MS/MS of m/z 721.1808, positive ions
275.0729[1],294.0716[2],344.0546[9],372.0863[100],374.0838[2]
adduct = [2M+Na]+
formula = C15H18F3NO3S
precursor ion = C30H36F6N2NaO6S2+
instrument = Bruker timsTOF Pro 2
collision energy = 40 eV
ccs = 247.4
